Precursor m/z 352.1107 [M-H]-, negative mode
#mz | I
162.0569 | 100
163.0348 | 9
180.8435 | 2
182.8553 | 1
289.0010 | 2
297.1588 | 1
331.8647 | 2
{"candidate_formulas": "C19H16FN3O3 (+1.2 ppm), C13H24ClF4NOS (-6.7 ppm), C27H15N (-7.0 ppm), C13H21ClFN3O5 (+7.4 ppm), C16H26Cl2FNS (+9.3 ppm); 83 CHNOPSFCl formulas within 10 ppm", "formula": "C19H16FN3O3", "smiles": "CC1Oc2ccccc2N(CC(=O)NCc2cc(C#N)ccc2F)C1=O", "instrument": "Bruker timsTOF Pro 2", "collision_energy": "20 eV", "ccs": "189.2"}
